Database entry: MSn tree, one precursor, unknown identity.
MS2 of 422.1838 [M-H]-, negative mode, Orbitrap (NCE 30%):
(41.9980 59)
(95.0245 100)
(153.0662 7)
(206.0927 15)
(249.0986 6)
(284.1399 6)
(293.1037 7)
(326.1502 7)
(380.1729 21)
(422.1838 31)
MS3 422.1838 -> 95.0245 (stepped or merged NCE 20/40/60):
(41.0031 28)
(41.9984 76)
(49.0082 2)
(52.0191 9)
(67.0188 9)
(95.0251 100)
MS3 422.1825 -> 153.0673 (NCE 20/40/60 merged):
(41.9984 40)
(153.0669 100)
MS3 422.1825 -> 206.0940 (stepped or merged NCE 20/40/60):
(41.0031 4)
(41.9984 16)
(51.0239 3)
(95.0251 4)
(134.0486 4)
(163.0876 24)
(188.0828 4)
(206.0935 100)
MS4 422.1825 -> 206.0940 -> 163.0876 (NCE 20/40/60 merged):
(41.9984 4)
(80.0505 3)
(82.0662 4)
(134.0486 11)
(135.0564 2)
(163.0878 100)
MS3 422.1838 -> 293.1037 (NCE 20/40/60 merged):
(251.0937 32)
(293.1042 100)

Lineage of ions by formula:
C22H24N5O4- -(C18H21N3O3)-> C4H3N2O-
C22H24N5O4- -(C15H15N3O2)-> C7H9N2O2-
C22H24N5O4- -(C12H12N2O2)-> C10H12N3O2- -(CHNO)-> C9H11N2O-
C22H24N5O4- -(C6H11NO2)-> C16H13N4O2-
Formula	C22H25N5O4
Smiles	CC(=O)N1CCC(NC(=O)C2CCCCN2C(=O)c2ccc(=O)[nH]n2)c2ccccc21
